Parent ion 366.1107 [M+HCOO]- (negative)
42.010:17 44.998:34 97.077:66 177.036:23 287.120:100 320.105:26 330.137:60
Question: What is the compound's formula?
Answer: C18H15N3O3
Question: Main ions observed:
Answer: 320.105 C18H14N3O3-; 97.077 C5H9N2-
Question: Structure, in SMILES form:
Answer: O=C(NCCn1cc(-c2ccco2)cn1)c1cc2ccccc2o1
Question: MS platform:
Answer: Orbitrap ID-X, MSn scans merged into one pseudo-MS2
Question: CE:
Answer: stepped or merged NCE 15/20/40/60
